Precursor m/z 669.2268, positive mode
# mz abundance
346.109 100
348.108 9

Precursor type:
[2M+Na]+
Give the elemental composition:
C16H21NO4S
MS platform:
Bruker timsTOF Pro 2
Which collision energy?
40 eV
Collision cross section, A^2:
242.2
